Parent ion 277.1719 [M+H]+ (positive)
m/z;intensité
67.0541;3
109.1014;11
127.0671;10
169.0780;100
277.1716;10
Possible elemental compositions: C14H26FO2P (-3.0 ppm), C16H21FN2O (+3.0 ppm), C15H26ClFO (-3.6 ppm), C6H19F3N8O (+4.5 ppm); 13 CHNOPSFCl formulas within 10 ppm. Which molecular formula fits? C16H21FN2O. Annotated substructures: amide; aniline nitrogen; benzene ring; aryl fluoride. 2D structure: Fc1ccc(NC2CCC3CCCC32)cc1NC(C)=O. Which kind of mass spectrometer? Bruker timsTOF Pro 2. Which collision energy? 20 eV. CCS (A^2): 167.9.
